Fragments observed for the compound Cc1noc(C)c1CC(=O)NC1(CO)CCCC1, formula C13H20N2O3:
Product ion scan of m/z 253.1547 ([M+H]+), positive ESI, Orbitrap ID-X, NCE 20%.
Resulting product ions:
{81.070  124 C6H9+, 98.096  95 C6H12N+, 110.060  139 C6H8NO+, 113.071  23 C5H9N2O+, 138.055  71 C7H8NO2+, 155.082  999 C7H11N2O2+, 156.066  26, 253.155  116 C13H21N2O3+}
